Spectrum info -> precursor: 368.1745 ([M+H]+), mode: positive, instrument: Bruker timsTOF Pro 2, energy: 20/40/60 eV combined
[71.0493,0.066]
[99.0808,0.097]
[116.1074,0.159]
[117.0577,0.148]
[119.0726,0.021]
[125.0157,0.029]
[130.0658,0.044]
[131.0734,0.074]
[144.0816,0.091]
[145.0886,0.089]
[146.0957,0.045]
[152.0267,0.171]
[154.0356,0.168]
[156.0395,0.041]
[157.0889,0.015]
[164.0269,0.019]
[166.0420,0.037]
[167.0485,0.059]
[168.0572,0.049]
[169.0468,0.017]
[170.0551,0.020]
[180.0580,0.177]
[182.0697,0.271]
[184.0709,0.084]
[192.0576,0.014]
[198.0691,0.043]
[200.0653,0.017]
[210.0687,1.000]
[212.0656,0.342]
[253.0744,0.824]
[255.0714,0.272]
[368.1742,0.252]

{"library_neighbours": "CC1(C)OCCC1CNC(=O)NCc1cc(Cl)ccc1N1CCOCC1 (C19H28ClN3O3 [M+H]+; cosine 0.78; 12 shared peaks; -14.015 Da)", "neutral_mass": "367.1663", "formula": "C18H26ClN3O3", "fragments": "253.0744 C12H14ClN2O2+; 210.0687 C11H13ClNO+; 180.0580 C10H11ClN+", "name": "rac-1-{[5-chloro-2-(morpholin-4-yl)phenyl]methyl}-3-[(1R,2S)-2-ethoxy-2-methylcyclopropyl]urea", "smiles": "CCOC1(C)CC1NC(=O)NCc1cc(Cl)ccc1N1CCOCC1"}
